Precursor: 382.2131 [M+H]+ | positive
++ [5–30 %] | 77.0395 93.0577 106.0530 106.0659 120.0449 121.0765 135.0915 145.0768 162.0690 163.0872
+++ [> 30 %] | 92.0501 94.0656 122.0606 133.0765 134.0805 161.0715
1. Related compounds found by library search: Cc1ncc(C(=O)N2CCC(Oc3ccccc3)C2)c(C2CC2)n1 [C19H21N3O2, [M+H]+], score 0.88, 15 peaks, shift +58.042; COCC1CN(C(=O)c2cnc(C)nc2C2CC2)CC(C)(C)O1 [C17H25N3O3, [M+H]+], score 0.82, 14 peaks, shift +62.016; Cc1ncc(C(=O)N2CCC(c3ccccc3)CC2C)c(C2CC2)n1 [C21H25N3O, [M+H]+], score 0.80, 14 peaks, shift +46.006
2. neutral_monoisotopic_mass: 381.2052
3. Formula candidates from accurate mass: C22H27N3O3 (+1.5 ppm), C22H30ClF2N (+6.1 ppm), C15H32FN5OS2 (+6.8 ppm); 51 CHNOPSFCl formulas within 10 ppm
4. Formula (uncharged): C22H27N3O3
5. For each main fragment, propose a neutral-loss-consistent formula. 161.0715 C9H9N2O+; 133.0765 C8H9N2+; 122.0606 C7H8NO+; 120.0449 C7H6NO+; 94.0656 C6H8N+; 93.0577 C6H7N+; 92.0501 C6H6N+; 77.0395 C6H5+
6. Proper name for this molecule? 4-(4-cyclopropyl-2-methylpyrimidine-5-carbonyl)-2,2-dimethyl-6-(phenoxymethyl)morpholine
7. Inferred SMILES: Cc1ncc(C(=O)N2CC(COc3ccccc3)OC(C)(C)C2)c(C2CC2)n1
8. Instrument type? Bruker timsTOF Pro 2
9. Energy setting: 60 eV
10. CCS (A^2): 189.0
